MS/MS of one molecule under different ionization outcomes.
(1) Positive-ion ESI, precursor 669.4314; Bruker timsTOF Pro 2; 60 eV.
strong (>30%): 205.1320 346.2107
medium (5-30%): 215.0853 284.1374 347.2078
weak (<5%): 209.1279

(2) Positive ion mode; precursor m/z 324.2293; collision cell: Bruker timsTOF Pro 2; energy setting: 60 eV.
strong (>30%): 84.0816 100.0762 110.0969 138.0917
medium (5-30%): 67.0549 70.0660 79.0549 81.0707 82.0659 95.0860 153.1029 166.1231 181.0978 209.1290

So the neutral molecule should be 323.2211 from 669.4314 as [2M+Na]+, 323.2220 from 324.2293 as [M+H]+.
Formula	C17H29N3O3
Fragments	from the [M+H]+ precursor, 138.0917 C8H12NO+, 110.0969 C7H12N+, 100.0762 C5H10NO+, 84.0816 C5H10N+, 82.0659 C5H8N+
Name	2-oxo-N-[(1r,4r)-4-hydroxycyclohexyl]-[1,4'-bipiperidine]-1'-carboxamide
Smiles	O=C(NC1CCC(O)CC1)N1CCC(N2CCCCC2=O)CC1
